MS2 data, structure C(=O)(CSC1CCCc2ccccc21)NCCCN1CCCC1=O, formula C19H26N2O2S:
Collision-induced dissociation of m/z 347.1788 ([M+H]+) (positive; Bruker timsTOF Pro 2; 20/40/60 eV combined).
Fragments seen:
tall [> 30 %]: 91.0643 / 98.0617 [C5H8NO+] / 131.0894
medium [5–30 %]: 97.0207 / 155.0832 [C7H11N2O2+] / 161.0827 / 194.1175 / 207.1296 / 219.1469 / 271.1287 [C16H19N2S+] / 289.1599
Ion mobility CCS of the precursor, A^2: 270.3
